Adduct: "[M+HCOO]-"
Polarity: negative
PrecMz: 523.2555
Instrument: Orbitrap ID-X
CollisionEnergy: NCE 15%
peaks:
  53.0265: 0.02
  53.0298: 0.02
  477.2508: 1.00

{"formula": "C27H34N4O4", "fragments": "477.2508 C27H33N4O4-", "groups": "ester; amide; methoxy; benzene ring; indole; piperidine", "smiles": "COC(=O)c1c(C)[nH]c(C(=O)N2CCC(CC(=O)NCCc3c[nH]c4ccc(C)cc34)CC2)c1C"}
